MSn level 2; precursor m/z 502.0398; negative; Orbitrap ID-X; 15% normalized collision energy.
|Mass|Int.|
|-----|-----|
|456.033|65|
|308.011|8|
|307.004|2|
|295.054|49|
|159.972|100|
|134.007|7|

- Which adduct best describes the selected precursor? [M+HCOO]-
- Which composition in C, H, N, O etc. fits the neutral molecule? C22H17Cl2N3O2S
- Formula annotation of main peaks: 456.033 C22H16Cl2N3O2S-, 159.972 C6H4Cl2N-, 134.007 C7H4NS-
- What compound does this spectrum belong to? diflapolin
- Resolved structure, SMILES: Cc1cc(OCc2nc3ccccc3s2)ccc1NC(=O)Nc1ccc(Cl)c(Cl)c1
